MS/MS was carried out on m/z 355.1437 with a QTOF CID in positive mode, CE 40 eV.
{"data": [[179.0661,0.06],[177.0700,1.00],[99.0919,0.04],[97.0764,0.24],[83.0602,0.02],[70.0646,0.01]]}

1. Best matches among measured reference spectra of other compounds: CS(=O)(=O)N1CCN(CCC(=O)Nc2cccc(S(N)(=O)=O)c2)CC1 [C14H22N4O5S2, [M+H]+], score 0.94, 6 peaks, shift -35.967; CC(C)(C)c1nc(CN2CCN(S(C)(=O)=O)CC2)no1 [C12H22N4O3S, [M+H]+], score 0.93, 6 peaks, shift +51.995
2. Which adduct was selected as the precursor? [M+H]+
3. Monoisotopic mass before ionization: 354.1362
4. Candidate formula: C15H22N4O4S
5. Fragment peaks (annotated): 99.0919 C5H11N2+, 97.0764 C5H9N2+
6. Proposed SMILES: CS(=O)(=O)N1CCN(CC(=O)Nc2cccc(C(=O)NC)c2)CC1
